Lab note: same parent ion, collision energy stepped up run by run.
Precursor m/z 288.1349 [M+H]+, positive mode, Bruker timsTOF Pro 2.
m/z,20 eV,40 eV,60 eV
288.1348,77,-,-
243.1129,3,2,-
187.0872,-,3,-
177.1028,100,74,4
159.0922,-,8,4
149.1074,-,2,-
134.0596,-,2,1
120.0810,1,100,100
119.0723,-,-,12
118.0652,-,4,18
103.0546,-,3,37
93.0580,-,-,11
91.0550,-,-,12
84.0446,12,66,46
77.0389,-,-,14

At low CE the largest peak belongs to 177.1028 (C10H13N2O+); by high CE, 120.0810 (C8H10N+) is largest.
formula	C15H17N3O3
smiles	CN1CCc2ccc(NC(=O)C3CCC(=O)N3)cc2C1=O
